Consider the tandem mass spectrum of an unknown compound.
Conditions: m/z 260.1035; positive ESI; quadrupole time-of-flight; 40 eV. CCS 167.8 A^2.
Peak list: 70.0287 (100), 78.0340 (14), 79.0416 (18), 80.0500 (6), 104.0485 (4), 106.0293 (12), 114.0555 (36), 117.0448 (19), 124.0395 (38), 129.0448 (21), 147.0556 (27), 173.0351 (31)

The [M+H]+ assignment implies a neutral mass of 260.1035 - 1.0073 = 259.0962 Da.
Considering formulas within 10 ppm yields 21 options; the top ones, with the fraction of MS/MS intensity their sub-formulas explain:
C13H13N3O3 +2.1 ppm, 100%
C11H18NO4P -4.3 ppm, 80%
C7H14N7O2P +6.0 ppm, 99%
Fragments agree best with C13H13N3O3, which has 9 rings plus double bonds and a +2.1 ppm error.
Product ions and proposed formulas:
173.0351 C9H5N2O2+, loss of morpholine (C4H9NO)
147.0556 C8H7N2O+, loss of C5H7NO2
129.0448 C8H5N2+, loss of C5H9NO3
117.0448 C7H5N2+, loss of C6H9NO3
114.0555 C5H8NO2+, loss of C8H6N2O
79.0416 C5H5N+, loss of C8H9N2O3
70.0287 C3H4NO+, loss of C10H10N2O2
Substructure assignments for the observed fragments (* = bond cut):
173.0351 *C(=O)c1cc(-c2cccnc2)on1
147.0556 *c1cc(-c2cccnc2)on1
114.0555 *C(=O)N1CCOCC1
79.0416 *c1cccnc1
Hence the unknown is O=C(c1cc(-c2cccnc2)on1)N1CCOCC1, corresponding to C13H13N3O3.
